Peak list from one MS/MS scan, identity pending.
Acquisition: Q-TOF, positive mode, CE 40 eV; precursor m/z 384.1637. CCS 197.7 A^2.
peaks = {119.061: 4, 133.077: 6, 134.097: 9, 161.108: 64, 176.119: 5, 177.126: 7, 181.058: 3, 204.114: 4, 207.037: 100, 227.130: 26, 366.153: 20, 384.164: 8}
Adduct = [M+H]+
Neutral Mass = 383.1558
Precursor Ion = C20H20F2N5O+
Fragments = 366.153 C20H18F2N5+; 207.037 C10H5F2N2O+; 161.108 C10H13N2+
Neutral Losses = H2O (water) to 366.153
Formula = C20H19F2N5O
Rdbe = 13
Groups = amide; benzene ring; pyridine; piperidine; pyrazole; aryl fluoride
Smiles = O=C(Nc1ccc(N2CCCCC2)cn1)c1ccn(-c2c(F)cccc2F)n1
